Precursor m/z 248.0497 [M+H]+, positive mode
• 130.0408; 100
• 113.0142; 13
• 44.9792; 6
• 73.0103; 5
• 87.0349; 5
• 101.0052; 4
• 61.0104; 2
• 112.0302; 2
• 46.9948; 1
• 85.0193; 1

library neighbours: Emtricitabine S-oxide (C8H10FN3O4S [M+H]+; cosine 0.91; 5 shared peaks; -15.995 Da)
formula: C8H10FN3O3S
fragments: 130.0408 C4H5FN3O+, 113.0142 C4H2FN2O+, 44.9792 CHS+
class: 3-thia pyrimidine nucleosides
name: Emtricitabine
smiles: Nc1nc(=O)n(C2CSC(CO)O2)cc1F
instrument: Orbitrap ID-X
collision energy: merged NCE 15/20/60
